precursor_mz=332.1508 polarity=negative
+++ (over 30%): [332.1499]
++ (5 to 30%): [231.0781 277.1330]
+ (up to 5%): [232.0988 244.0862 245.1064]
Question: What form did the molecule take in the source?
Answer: [M-H]-
Question: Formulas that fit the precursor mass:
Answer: C9H25F2N7S2 (0.0 ppm), C10H25ClFN5O4 (+0.5 ppm), C19H19N5O (-2.7 ppm); 18 CHNOPSFCl formulas within 5 ppm
Question: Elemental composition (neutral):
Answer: C19H19N5O
Question: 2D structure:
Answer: COCCCNc1nc2c(-c3ccccc3)nnn2c2ccccc12
Question: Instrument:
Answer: Orbitrap ID-X
Question: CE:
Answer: NCE 20/30/60 merged
